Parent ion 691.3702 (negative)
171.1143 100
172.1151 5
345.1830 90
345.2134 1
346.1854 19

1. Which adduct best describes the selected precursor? [2M-H]-
2. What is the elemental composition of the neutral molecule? C19H26N2O4
3. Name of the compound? 2-{[1-(5,6-dimethyl-2,3-dihydro-1-benzofuran-3-carbonyl)piperidin-4-yl](methyl)amino}acetic acid
4. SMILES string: Cc1cc2c(cc1C)C(C(=O)N1CCC(N(C)CC(=O)O)CC1)CO2
5. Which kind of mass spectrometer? Bruker timsTOF Pro 2
6. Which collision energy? 40 eV
7. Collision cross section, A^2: 259.4
